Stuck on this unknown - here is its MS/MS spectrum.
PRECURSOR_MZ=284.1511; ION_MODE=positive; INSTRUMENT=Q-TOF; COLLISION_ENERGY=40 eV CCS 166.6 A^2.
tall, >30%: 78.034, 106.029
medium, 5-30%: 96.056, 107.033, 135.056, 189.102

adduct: [M+H]+
formula: C15H17N5O
smiles: O=C(c1ccncc1)N1CCC(Nc2cccnn2)CC1
